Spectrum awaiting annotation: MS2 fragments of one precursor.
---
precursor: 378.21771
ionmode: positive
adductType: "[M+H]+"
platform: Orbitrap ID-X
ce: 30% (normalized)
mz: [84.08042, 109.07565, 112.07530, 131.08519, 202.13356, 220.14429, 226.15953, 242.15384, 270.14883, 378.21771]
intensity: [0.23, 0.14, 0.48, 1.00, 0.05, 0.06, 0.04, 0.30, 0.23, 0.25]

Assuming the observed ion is [M+H]+, M is 378.21771 - 1.0073 = 377.2104 Da.
Q: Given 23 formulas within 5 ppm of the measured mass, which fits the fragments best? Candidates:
C14H29FN7O2P 0.0 ppm, 98%
C23H27N3O2 +0.3 ppm, 100%
C13H25F2N9O2 +1.3 ppm, 100%
C20H28FN3O3 -2.7 ppm, 100%
Parsimony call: C23H27N3O2 (+0.3 ppm, RDBE 12) beats C13H25F2N9O2, which covers the fragments equally but needs more heteroatom kinds.
My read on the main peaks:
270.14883 C17H20NO2+, loss of C6H8N2
242.15384 C16H20NO+, loss of C7H8N2O
226.15953 C16H20N+, loss of C7H8N2O2
220.14429 C12H18N3O+, loss of C11H10O
202.13356 C12H16N3+, loss of C11H12O2
131.08519 C10H11+, loss of C13H17N3O2
112.07530 C6H10NO+, loss of C17H18N2O
109.07565 C6H9N2+, loss of C17H19NO2
84.08042 C5H10N+, loss of C18H18N2O2; tetrahydropyridinium (piperidine type)
Explained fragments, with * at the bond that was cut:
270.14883 *C(=O)C1CCCN(C(=O)C2(c3ccccc3)CCC2)C1
242.15384 *C1CCCN(C(=O)C2(c3ccccc3)CCC2)C1
220.14429 *N1CCCC(C(=O)Nc2ccc(C)cn2)C1
131.08519 *C1(c2ccccc2)CCC1
Match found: C23H27N3O2 / Cc1ccc(NC(=O)C2CCCN(C(=O)C3(c4ccccc4)CCC3)C2)nc1
